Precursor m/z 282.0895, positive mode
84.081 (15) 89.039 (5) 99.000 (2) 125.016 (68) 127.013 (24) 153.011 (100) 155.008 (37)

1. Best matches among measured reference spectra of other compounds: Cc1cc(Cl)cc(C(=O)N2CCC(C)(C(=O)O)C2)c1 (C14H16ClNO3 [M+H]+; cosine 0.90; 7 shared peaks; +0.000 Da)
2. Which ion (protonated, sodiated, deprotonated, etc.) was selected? [M+H]+
3. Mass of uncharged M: 281.0819
4. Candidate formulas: C13H8FN7 (-1.1 ppm), C14H16ClNO3 (+1.3 ppm), C10H17F2N3S2 (-3.5 ppm), C12H12FN3O4 (+3.7 ppm), C9H16FN3O4S (-8.3 ppm); 31 CHNOPSFCl formulas within 10 ppm
5. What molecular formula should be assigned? C14H16ClNO3
6. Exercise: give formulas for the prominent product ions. 153.011 C8H6ClO+, 125.016 C7H6Cl+, 89.039 C7H5+, 84.081 C5H10N+
7. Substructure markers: 125.016 = chlorobenzyl
8. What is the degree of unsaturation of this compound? 7
9. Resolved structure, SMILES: Cc1ccc(C(=O)N2CCCC2(C)C(=O)O)cc1Cl
10. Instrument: Bruker timsTOF Pro 2
11. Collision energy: 40 eV
12. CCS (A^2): 162.7
